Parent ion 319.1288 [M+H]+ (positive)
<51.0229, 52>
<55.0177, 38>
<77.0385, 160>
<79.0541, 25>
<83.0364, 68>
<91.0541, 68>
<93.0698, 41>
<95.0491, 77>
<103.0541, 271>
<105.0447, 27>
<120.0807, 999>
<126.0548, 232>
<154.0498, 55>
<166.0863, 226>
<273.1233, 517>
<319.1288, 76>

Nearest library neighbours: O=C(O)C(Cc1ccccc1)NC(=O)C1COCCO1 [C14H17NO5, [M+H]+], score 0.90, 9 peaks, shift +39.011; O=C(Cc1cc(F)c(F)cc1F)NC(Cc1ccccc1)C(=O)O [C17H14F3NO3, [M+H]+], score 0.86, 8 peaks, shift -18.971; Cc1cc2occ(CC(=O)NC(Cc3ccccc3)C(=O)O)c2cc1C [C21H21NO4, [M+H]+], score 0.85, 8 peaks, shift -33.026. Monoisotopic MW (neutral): 318.1216. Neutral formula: C16H18N2O5. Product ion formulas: 273.1233 C15H17N2O3+; 166.0863 C9H12NO2+; 126.0548 C6H8NO2+; 120.0807 C8H10N+; 103.0541 C8H7+; 91.0541 C7H7+; 83.0364 C4H5NO+; 77.0385 C6H5+. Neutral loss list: CH2O2 (formic acid (or H2O + CO)) to 273.1233. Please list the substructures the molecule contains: carboxylic acid, amide, methoxy, benzene ring. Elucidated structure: COc1cc(CCC(=O)NC(Cc2ccccc2)C(=O)O)on1. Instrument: Orbitrap ID-X, MSn scans merged into one pseudo-MS2. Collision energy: NCE 15/20/40/60 merged.
